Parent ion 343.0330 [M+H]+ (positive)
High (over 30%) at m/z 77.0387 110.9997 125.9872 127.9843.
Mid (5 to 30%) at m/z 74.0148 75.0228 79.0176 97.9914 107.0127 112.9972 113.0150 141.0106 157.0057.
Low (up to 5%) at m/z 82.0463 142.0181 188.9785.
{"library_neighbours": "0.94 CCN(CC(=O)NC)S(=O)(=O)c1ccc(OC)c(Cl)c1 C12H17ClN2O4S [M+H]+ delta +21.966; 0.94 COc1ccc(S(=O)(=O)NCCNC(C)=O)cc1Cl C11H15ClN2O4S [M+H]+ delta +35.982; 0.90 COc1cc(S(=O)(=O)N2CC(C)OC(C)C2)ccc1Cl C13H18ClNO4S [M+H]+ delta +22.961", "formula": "C11H13ClF2N2O4S", "groups": "amide, methoxy, sulfonamide, benzene ring, aryl chloride", "smiles": "COc1ccc(S(=O)(=O)NCC(=O)NCC(F)F)cc1Cl", "name": "2-(3-chloro-4-methoxybenzenesulfonamido)-N-(2,2-difluoroethyl)acetamide", "instrument": "Bruker timsTOF Pro 2", "collision_energy": "60 eV", "ccs": "176.1"}
